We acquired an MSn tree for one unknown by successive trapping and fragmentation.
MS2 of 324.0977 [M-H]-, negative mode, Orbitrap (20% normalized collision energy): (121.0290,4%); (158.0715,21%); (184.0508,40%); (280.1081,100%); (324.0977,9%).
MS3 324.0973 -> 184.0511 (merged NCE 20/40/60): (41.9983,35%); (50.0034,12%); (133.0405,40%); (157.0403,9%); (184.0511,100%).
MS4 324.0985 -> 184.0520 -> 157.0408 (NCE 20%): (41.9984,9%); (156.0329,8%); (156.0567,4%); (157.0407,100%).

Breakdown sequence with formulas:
C17H14N3O4- -(C7H8O3)-> C10H6N3O- -(CHN)-> C9H5N2O-
Predicted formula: C17H15N3O4
Which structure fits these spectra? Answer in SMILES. Cc1ccc(CC(=O)Nc2cccc(-n3ccc(C(=O)O)n3)c2)o1
